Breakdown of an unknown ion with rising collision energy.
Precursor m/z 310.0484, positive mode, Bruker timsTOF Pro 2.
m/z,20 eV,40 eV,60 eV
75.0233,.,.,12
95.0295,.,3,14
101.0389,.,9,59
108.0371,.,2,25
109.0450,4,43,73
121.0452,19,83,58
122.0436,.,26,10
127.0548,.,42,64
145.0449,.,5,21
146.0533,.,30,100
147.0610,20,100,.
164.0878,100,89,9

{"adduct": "[M+H]+", "fragments": "164.0878 C10H11FN+, 121.0452 C8H6F+, 109.0450 C7H6F+, 108.0371 C7H5F+, 95.0295 C6H4F+, 75.0233 C6H3+", "formula": "C13H12FN3OS2", "smiles": "O=C(NC1CC1)C(Sc1nncs1)c1ccc(F)cc1"}
